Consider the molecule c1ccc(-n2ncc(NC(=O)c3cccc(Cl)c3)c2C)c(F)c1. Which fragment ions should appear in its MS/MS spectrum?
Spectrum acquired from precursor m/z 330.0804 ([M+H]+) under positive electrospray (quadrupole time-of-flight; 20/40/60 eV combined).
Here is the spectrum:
74.0160:2 75.0236:8 111.0001:80[C6H4Cl+] 136.0561:16 138.9956:100[C7H4ClO+] 148.0561:3 175.0672:3[C10H8FN2+] 330.0813:100[C17H14ClFN3O+]
Ion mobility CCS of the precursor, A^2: 181.2
